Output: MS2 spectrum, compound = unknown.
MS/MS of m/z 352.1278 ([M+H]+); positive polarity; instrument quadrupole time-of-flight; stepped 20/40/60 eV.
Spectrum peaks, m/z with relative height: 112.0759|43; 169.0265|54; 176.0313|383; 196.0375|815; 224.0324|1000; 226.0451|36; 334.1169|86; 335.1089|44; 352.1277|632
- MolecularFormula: C17H16F3N3O2
- List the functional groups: amide, lactam, benzene ring, pyridine, trifluoromethyl
- Candidate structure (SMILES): O=C1CCCC(CNC(=O)c2cnc3ccccc3c2C(F)(F)F)N1
